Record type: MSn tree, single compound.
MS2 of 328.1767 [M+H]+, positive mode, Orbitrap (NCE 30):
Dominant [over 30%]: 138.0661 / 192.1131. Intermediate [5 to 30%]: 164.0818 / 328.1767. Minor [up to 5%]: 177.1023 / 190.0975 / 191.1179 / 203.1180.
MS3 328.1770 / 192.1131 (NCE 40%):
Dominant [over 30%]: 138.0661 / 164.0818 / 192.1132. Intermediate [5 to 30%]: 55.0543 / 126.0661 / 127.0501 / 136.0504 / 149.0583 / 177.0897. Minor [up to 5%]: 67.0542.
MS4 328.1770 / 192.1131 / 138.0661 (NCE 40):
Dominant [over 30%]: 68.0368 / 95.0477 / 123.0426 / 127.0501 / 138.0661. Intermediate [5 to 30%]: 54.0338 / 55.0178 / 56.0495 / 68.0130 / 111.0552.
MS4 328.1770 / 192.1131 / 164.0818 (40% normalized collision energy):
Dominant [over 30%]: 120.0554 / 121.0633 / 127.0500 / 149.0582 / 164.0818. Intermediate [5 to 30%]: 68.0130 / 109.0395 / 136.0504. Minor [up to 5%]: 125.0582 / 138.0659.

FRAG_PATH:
C17H22N5O2+, minus C7H8N2O gives C10H14N3O+, minus C4H6 gives C6H8N3O+
C17H22N5O2+, minus C7H8N2O gives C10H14N3O+, minus C2H4 gives C8H10N3O+
{"formula": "C17H21N5O2", "smiles": "COc1cnc(N2CCC(COc3ccc(C4CC4)nn3)C2)nc1"}
